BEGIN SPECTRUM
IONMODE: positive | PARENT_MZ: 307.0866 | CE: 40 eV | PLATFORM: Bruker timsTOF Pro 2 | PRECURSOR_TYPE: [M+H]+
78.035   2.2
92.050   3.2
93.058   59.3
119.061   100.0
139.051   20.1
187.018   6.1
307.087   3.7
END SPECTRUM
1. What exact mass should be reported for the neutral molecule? 306.0787
2. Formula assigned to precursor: C13H15N4O3S+
3. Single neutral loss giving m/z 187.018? C7H8N2
4. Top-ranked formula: C13H14N4O3S
5. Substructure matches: amide; aniline nitrogen; sulfonamide; pyridine
6. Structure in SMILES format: C1Cc2cnccc2N1S(=O)(=O)c1cc(C(N)=O)n(C)c1
